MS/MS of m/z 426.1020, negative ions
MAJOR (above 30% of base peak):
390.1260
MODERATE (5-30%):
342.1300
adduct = [M+Cl]-
candidate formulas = C18H22F4NO2P (+0.4 ppm), C14H19F6N3O3 (-1.2 ppm), C22H18FN3O3 (-1.6 ppm), C15H15F2N9O2 (+2.4 ppm), C11H23F2N5O6S (-2.8 ppm); 62 CHNOPSFCl formulas within 5 ppm
formula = C22H18FN3O3
neutral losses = ClH (hydrogen chloride) to 390.1260
rdbe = 15
groups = amide; benzene ring; pyridine; aryl fluoride
smiles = c1cc(C2CC2C(=O)Nc2ccc(Oc3cccc(C(N)=O)c3)nc2)ccc1F
name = 3-({5-[(1R,2R)-2-(4-fluorophenyl)cyclopropaneamido]pyridin-2-yl}oxy)benzamide
instrument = Orbitrap ID-X
collision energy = 20% (normalized)
